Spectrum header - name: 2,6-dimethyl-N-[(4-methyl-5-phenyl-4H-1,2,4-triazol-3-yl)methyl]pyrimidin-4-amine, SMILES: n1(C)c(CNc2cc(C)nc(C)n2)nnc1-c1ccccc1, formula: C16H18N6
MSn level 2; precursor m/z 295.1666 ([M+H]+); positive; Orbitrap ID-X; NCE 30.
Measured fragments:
- DOMINANT [>30%]: 136.0870,160.0871
- INTERMEDIATE [5-30%]: 172.0872,295.1672
